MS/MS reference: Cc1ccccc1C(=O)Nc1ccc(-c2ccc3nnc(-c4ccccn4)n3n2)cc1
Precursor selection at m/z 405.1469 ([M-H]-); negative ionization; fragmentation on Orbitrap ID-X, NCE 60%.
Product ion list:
{41.9980,30% <CNO-> | 77.0138,5% | 117.0451,26% | 118.0292,3% <C7H4NO-> | 118.0404,3% | 141.0451,5% | 143.0243,11% | 169.0510,18% | 182.0589,4% | 196.0619,95% <C10H6N5-> | 208.0505,4% | 209.0697,6% <C11H7N5-> | 217.0760,10% | 235.0865,100% | 286.0965,3% | 287.1041,21% <C16H11N6->}
